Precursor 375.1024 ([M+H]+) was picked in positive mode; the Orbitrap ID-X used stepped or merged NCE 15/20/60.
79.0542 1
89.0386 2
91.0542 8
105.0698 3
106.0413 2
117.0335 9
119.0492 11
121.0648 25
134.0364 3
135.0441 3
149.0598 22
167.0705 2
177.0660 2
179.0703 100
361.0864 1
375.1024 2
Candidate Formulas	C19H14N6OS (+0.4 ppm), C12H24Cl2N4O3S (+1.4 ppm), C18H18N2O5S (+4.0 ppm); 72 CHNOPSFCl formulas within 5 ppm
Formula	C18H18N2O5S
Diagnostic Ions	135.0441 = methylenedioxybenzyl or methoxybenzoyl; 91.0542 = benzyl/tropylium
Smiles	COC(=O)c1ccc(OC)c(CN2C=NS(=O)(=O)c3ccc(C)cc32)c1
